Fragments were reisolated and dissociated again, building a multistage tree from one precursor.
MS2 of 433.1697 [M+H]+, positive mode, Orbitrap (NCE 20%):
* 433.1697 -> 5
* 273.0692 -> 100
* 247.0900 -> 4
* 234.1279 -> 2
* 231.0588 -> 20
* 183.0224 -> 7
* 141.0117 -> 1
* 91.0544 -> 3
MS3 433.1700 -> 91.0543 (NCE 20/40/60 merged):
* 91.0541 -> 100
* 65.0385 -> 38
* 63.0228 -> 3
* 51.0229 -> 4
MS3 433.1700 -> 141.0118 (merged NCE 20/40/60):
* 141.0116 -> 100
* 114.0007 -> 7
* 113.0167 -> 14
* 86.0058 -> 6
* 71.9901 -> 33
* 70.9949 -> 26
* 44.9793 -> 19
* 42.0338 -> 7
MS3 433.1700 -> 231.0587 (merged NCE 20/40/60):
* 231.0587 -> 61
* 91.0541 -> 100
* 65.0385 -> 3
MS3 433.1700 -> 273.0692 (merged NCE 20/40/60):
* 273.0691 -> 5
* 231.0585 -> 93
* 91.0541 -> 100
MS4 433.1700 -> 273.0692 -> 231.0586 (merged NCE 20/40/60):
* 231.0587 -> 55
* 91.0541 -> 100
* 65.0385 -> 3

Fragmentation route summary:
C24H25N4O2S+ -(C17H18N4O2S)-> C7H7+
C24H25N4O2S+ -(C19H20N2O)-> C5H5N2OS+
C24H25N4O2S+ -(C12H14N2O)-> C12H11N2OS+
C24H25N4O2S+ -(C10H12N2)-> C14H13N2O2S+ -(C2H2O)-> C12H11N2OS+
1. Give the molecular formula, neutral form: C24H24N4O2S
2. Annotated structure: CC(=O)N(Cc1ccccc1)c1nc(C)c(C(=O)NCCc2c[nH]c3ccccc23)s1
